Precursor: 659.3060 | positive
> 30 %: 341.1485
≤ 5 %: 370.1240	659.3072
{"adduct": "[2M+Na]+", "formula": "C17H22N2O4", "instrument": "Bruker timsTOF Pro 2", "collision_energy": "stepped 20/40/60 eV", "ccs": "249.1"}
